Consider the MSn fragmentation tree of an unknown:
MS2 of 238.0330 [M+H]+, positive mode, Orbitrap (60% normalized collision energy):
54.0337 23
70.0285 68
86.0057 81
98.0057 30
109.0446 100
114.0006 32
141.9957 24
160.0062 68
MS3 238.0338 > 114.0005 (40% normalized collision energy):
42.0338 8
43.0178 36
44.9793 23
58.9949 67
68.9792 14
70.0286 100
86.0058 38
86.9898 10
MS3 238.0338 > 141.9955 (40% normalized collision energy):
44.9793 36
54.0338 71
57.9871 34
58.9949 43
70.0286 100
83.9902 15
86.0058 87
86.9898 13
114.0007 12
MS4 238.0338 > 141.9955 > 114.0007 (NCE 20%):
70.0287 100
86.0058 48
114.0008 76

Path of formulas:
C11H9FNO2S+ -(C7H5FO)-> C4H4NOS+
C11H9FNO2S+ -(C6H5F)-> C5H4NO2S+ -(CO)-> C4H4NOS+
{"formula": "C11H8FNO2S", "smiles": "O=C(O)c1cnc(Cc2ccccc2F)s1"}
